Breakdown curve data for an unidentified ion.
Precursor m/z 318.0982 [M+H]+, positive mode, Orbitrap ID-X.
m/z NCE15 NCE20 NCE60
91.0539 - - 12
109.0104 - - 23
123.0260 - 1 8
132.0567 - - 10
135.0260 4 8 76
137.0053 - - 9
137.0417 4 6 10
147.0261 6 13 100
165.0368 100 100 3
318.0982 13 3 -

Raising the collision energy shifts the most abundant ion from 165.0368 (C9H9OS+) to 147.0261 (C9H7S+).
Annotate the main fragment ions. 165.0368 C9H9OS+; 147.0261 C9H7S+; 137.0417 C8H9S+; 135.0260 C8H7S+; 109.0104 C6H5S+
What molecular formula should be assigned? C17H19NOS2
Please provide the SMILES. CCSc1ccccc1C(=O)NCC1(c2ccsc2)CC1
